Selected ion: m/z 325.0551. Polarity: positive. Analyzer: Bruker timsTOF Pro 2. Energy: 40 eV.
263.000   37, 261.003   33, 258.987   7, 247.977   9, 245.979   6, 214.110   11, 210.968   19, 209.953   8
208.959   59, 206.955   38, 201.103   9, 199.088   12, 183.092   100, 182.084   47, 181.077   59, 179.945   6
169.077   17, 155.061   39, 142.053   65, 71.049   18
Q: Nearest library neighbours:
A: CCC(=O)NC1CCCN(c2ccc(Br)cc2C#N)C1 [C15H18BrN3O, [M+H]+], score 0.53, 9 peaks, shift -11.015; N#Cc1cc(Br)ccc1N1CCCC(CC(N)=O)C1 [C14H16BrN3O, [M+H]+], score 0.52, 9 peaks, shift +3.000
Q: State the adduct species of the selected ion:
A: [M+H]+
Q: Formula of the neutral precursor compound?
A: C14H17BrN2O2
Q: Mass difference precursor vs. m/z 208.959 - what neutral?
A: C5H12N2O
Q: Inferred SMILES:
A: COCC1CC(OC)CN1c1ccc(C#N)cc1Br
